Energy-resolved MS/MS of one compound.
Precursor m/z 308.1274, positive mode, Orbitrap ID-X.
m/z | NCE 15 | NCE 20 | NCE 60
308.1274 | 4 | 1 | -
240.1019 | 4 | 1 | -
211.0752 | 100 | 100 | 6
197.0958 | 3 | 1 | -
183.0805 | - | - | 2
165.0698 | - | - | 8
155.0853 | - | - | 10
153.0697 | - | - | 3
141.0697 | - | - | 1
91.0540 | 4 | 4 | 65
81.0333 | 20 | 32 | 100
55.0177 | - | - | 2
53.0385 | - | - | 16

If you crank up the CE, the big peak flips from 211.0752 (C14H11O2+) to 81.0333 (C5H5O+).
1. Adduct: [M+H]+
2. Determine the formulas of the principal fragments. 211.0752 C14H11O2+, 155.0853 C12H11+, 91.0540 C7H7+, 81.0333 C5H5O+, 53.0385 C4H5+
3. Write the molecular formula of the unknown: C19H17NO3
4. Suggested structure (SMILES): O=C(NCc1ccco1)c1cccc(OCc2ccccc2)c1
5. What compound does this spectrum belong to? 3-(benzyloxy)-N-(2-furylmethyl)benzamide
